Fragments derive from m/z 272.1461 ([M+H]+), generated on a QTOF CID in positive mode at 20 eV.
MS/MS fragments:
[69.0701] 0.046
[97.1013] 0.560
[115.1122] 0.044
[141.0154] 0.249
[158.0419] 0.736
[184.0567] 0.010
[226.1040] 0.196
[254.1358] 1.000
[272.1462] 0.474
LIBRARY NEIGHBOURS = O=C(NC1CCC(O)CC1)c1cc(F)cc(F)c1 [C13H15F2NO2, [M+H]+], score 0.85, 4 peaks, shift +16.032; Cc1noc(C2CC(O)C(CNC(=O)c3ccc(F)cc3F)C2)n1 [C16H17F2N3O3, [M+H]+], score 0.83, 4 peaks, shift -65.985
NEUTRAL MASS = 271.1384
FORMULA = C14H19F2NO2
FRAGMENTS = 254.1358 C14H18F2NO+; 158.0419 C7H6F2NO+; 97.1013 C7H13+
GROUPS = amide, alcohol, benzene ring, aryl fluoride
SMILES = CC(C)(C)C(CCO)NC(=O)c1ccc(F)c(F)c1
